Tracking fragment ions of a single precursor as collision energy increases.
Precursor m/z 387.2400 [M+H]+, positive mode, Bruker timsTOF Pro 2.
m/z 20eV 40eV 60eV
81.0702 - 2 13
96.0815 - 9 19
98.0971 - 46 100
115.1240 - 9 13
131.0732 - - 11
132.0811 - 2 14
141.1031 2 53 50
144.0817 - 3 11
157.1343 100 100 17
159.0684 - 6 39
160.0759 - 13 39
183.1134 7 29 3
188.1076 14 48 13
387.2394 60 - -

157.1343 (C8H17N2O+) dominates at low energy and 98.0971 (C6H12N+) at high energy.
Fragments	188.1076 C12H14NO+, 183.1134 C9H15N2O2+, 160.0759 C10H10NO+, 157.1343 C8H17N2O+, 144.0817 C10H10N+, 141.1031 C7H13N2O+, 132.0811 C9H10N+, 131.0732 C9H9N+
Formula	C21H30N4O3
Smiles	CCOc1cccc2[nH]cc(CCNC(=O)N3CCCC(CNC(C)=O)C3)c12
Name	3-(acetamidomethyl)-N-[2-(4-ethoxy-1H-indol-3-yl)ethyl]piperidine-1-carboxamide
